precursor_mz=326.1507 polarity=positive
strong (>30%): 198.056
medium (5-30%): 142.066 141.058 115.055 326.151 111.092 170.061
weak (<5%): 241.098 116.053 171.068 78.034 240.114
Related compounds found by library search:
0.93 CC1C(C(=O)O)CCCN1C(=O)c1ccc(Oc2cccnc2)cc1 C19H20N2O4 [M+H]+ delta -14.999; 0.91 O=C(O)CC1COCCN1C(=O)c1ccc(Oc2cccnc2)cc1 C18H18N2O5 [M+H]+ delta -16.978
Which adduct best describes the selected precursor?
[M+H]+
What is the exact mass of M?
325.1426
Which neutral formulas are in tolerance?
C9H21FN7O3P (+2.1 ppm), C18H19N3O3 (+2.4 ppm), C13H19F4N3O2 (+6.4 ppm), C11H24FN5OS2 (+8.6 ppm), C11H24N3O6P (+9.7 ppm); 39 CHNOPSFCl formulas within 10 ppm
Molecular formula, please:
C18H19N3O3
Note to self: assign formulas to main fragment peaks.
241.098 C14H13N2O2+, 198.056 C12H8NO2+, 171.068 C11H9NO+, 170.061 C11H8NO+, 142.066 C10H8N+, 141.058 C10H7N+, 111.092 C6H11N2+
Library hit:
7-methyl-1-[4-(pyridin-3-yloxy)benzoyl]-1,4-diazepan-5-one
Annotation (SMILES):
O(c1ccc(C(=O)N2CCNC(=O)CC2C)cc1)c1cccnc1
Which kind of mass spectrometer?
Bruker timsTOF Pro 2
CE:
20/40/60 eV combined
Collision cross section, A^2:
170.5
